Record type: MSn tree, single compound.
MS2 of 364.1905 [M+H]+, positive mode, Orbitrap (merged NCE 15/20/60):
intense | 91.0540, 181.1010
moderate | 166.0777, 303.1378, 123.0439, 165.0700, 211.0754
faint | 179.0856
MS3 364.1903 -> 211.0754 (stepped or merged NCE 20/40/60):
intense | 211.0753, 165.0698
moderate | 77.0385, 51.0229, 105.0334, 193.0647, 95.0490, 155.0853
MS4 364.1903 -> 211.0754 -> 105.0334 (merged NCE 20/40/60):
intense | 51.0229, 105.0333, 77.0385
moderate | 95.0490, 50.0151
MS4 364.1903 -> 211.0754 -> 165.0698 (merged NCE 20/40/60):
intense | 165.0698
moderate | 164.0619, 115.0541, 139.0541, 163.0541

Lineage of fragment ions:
C23H26NO3+ -(C9H15NO)-> C14H11O2+ -(C7H6O)-> C7H5O+
C23H26NO3+ -(C9H15NO)-> C14H11O2+ -(CH2O2)-> C13H9+
Identify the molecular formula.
C23H25NO3
Report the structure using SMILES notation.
OCCNCc1ccc(OCc2ccccc2)c(OCc2ccccc2)c1
